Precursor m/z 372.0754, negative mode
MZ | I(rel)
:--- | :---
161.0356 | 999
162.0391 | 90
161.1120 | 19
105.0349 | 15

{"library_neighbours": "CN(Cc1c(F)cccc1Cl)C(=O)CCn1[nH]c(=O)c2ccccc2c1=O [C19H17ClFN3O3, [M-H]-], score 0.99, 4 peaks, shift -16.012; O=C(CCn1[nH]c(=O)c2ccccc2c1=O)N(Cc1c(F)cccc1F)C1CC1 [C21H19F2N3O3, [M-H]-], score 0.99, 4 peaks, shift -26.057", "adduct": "[M-H]-", "candidate_formulas": "C18H16ClN3O4 (-0.7 ppm), C10H18Cl2FN7O3 (-1.5 ppm), C13H22ClFNO6P (-8.2 ppm), C14H22Cl2FNO5 (-8.7 ppm), C10H18Cl2F5N5 (-8.8 ppm); 138 CHNOPSFCl formulas within 10 ppm", "formula": "C18H16ClN3O4", "precursor_ion": "C18H15ClN3O4-", "rdbe": "12", "smiles": "COc1ccc(Cl)cc1NC(=O)CCn1[nH]c(=O)c2ccccc2c1=O", "instrument": "Bruker timsTOF Pro 2", "collision_energy": "40 eV", "ccs": "184.5"}
